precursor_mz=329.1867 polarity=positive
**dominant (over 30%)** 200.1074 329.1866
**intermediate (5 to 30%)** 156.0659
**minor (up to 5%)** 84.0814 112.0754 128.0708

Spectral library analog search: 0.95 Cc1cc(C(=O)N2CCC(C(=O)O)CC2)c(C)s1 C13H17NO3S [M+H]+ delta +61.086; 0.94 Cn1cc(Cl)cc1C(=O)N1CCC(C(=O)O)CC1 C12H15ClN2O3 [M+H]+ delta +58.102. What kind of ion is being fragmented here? [M+H]+. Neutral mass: 328.1787. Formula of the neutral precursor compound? C19H24N2O3. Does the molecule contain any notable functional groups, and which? carboxylic acid, amide, benzene ring, indole, piperidine. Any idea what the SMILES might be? CC(C)Cn1cc(C(=O)N2CCC(C(=O)O)CC2)c2ccccc21. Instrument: Bruker timsTOF Pro 2. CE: 20 eV. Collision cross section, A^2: 183.2.
